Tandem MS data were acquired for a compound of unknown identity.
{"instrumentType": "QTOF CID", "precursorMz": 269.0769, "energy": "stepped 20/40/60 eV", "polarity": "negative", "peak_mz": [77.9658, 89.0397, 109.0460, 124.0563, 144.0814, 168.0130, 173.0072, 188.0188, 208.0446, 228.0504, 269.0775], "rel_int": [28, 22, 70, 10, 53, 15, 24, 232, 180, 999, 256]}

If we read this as [M-H]-, the neutral should be 269.0769 + 1.0073 = 270.0842 Da.
Taking C12H15FN2O2S from the 28 candidates at 10 ppm (+1.3 ppm error, RDBE 6).
Candidate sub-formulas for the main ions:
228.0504 C10H11FNO2S-, loss of C2H3N
208.0446 C10H10NO2S-, loss of C2H4FN
188.0188 C7H7FNO2S-, loss of C5H7N
109.0460 C7H6F-, loss of C5H8N2O2S
Annotated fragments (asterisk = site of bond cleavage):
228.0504 *C(CC)NS(=O)(=O)c1c(C)cccc1F
208.0446 *c1cccc(C)c1S(=O)(=O)NC(*)CC
188.0188 *NS(=O)(=O)c1c(C)cccc1F
109.0460 *c1c(C)cccc1F
Answer: C12H15FN2O2S, CCC(CC#N)NS(=O)(=O)c1c(C)cccc1F
